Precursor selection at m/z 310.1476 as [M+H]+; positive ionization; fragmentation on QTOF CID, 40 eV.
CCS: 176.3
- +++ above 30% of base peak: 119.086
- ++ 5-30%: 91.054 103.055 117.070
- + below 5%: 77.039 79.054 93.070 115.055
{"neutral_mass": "309.1399", "precursor_ion": "C16H24NO3S+", "fragments": "119.086 C9H11+; 117.070 C9H9+; 103.055 C8H7+; 91.054 C7H7+", "diagnostic_ions": "91.054 = benzyl/tropylium; 77.039 = phenyl", "formula": "C16H23NO3S", "rdbe": "6", "groups": "amide, benzene ring", "smiles": "CCc1ccccc1CNC(=O)CS(=O)(=O)C1CCCC1"}
